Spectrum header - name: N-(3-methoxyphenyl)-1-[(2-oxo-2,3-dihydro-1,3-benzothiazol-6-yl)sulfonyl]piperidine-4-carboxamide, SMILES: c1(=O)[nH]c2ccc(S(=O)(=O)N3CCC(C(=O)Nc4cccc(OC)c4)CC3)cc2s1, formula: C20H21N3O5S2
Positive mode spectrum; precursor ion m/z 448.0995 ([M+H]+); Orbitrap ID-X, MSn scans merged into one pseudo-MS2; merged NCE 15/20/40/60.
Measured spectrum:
mz = [325.0306, 297.0361, 213.9626, 178.0069, 122.0057, 242.9891, 84.0806, 165.9956, 168.0113, 448.0985, 82.0649, 112.0755, 94.9949, 138.0007, 124.0756, 150.0007, 44.9793, 78.0337, 68.0493, 83.0728]
RelativeIntensity = [100, 86, 74, 38, 37, 36, 28, 24, 21, 21, 13, 7, 7, 7, 6, 5, 3, 3, 2, 2]
ann = ["C13H13N2O4S2+", "C12H13N2O3S2+", "C7H4NO3S2+", "", "C6H4NS+", "C8H7N2O3S2+", "C5H10N+", "", "", "C20H22N3O5S2+", "C5H8N+", "C6H10NO+", "", "", "C7H10NO+", "C7H4NOS+", "", "C5H4N+", "C4H6N+", "C5H9N+"]
